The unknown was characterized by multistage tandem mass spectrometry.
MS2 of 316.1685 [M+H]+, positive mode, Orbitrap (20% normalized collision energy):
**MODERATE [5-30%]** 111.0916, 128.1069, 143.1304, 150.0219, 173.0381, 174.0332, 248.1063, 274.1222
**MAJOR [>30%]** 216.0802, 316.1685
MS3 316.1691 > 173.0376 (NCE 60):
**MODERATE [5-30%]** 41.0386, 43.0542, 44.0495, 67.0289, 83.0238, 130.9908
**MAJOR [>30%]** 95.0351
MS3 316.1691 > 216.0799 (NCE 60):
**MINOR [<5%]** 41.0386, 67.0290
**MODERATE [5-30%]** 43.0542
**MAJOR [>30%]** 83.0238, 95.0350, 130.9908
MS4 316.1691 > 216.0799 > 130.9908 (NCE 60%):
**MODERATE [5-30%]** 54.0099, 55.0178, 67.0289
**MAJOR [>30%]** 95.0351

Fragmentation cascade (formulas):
C14H26N3O3S+ -(C8H17NO)-> C6H9N2O2S+
C14H26N3O3S+ -(C6H12O)-> C8H14N3O2S+ -(C5H11N)-> C3H3N2O2S+
Question: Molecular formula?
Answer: C14H25N3O3S
Question: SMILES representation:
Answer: CC(C)n1cc(S(=O)(=O)N2CCCOC(C(C)C)C2)cn1
